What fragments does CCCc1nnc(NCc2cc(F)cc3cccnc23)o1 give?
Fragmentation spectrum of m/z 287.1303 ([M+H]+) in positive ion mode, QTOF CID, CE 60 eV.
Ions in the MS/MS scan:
160.056 999
159.049 173
158.041 29
140.050 276
134.041 198
133.045 468
113.039 55
107.030 29
CCS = 164.6
